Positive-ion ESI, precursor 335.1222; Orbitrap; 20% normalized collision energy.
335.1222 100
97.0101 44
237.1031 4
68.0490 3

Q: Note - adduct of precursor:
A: [M+H]+
Q: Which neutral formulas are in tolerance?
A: C17H19FN2O2S (-0.6 ppm), C8H21F2N6O2PS (-0.9 ppm), C15H13F3N6 (-1.4 ppm), C12H20ClFN6S (+2.0 ppm), C12H19F5N2OS (+3.3 ppm); 36 CHNOPSFCl formulas within 5 ppm
Q: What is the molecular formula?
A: C17H19FN2O2S
Q: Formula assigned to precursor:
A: C17H20FN2O2S+
Q: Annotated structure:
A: O=C(COc1ccc(F)cc1)NC1CCN(Cc2ccsc2)C1
